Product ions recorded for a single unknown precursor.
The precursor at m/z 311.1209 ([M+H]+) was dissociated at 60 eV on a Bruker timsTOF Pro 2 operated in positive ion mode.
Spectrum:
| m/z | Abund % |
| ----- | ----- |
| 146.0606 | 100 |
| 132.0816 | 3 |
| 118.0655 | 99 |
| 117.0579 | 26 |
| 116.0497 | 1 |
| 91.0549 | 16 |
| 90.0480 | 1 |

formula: C15H16F2N2O3
name: 1-{5-[3-(difluoromethoxy)azetidine-1-carbonyl]-2,3-dihydro-1H-indol-1-yl}ethan-1-one
smiles: CC(=O)N1CCc2cc(C(=O)N3CC(OC(F)F)C3)ccc21
